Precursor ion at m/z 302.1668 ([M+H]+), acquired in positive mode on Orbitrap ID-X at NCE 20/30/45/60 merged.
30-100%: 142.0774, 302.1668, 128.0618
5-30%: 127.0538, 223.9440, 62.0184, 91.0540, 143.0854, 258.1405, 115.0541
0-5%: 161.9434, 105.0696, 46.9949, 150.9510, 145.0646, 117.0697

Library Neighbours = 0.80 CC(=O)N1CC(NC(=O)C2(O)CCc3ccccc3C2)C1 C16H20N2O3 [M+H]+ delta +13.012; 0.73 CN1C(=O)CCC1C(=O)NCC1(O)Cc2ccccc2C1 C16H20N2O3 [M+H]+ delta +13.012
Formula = C17H20FN3O
Smiles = CCc1ncnc(NCC2(c3ccccc3)CC(O)C2)c1F
